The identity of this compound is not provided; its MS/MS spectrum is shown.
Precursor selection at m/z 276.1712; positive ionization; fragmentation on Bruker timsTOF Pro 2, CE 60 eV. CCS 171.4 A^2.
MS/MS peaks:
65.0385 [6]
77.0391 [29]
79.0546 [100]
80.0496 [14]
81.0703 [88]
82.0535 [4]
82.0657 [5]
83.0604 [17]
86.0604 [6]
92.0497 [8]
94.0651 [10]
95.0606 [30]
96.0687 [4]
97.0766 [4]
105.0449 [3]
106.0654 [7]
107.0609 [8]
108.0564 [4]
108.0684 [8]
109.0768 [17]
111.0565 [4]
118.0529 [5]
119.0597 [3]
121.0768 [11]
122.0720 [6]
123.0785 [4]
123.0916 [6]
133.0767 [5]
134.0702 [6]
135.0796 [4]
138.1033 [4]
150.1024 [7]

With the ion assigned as [M+H]+, the free molecule has mass 276.1712 - 1.0073 = 275.1639.
Within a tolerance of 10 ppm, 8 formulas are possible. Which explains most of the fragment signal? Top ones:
C8H21N9S -0.5 ppm, 93%
C15H21N3O2 +2.0 ppm, 99%
C12H22FN3O3 -2.2 ppm, 77%
C10H22ClN7 +5.1 ppm, 73%
C8H18FN9O +7.6 ppm, 97%
Coverage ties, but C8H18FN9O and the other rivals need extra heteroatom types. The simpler C15H21N3O2 is right (+2.0 ppm; RDBE 7).
Main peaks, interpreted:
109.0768 C6H9N2+, loss of C9H13NO2
95.0606 C5H7N2+, loss of C10H15NO2
83.0604 C4H7N2+, loss of C11H15NO2
81.0703 C6H9+, loss of C9H13N3O2
80.0496 C5H6N+, loss of C10H16N2O2
79.0546 C6H7+, loss of C9H15N3O2
77.0391 C6H5+, loss of C9H17N3O2
The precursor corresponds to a C15H21N3O2 species with structure Cn1cc(C2OCCC2NC(=O)C2CC=CCC2)cn1.
